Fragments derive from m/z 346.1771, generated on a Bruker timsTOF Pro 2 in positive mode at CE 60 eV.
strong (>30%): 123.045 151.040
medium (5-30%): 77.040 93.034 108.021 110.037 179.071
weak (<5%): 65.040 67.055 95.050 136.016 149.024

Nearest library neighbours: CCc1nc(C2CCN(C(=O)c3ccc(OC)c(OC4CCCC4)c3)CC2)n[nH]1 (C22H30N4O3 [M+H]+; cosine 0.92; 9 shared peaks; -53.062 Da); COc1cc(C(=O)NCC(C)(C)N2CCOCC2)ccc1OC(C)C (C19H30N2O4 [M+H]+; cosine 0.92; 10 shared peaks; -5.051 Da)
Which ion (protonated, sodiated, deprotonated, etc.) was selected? [M+H]+
Neutral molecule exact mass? 345.1689
Formulas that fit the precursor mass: C18H23N3O4 (+2.8 ppm), C12H24N7O3P (+5.8 ppm), C15H27N3O4S (-7.0 ppm), C15H24F5NO2 (-8.4 ppm), C23H23NO2 (-8.9 ppm); 48 CHNOPSFCl formulas within 10 ppm
Based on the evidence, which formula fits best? C18H23N3O4
Canonical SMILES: c1c(NC(=O)c2ccc(OCC)c(OC)c2)cnn1CC1CCCO1
